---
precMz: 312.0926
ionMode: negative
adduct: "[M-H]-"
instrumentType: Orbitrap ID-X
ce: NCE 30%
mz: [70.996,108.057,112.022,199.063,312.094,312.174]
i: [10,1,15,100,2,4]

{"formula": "C15H15N5OS", "smiles": "Cc1nc(-c2cccc(NC(=O)c3sc(C)nc3C)c2)n[nH]1"}
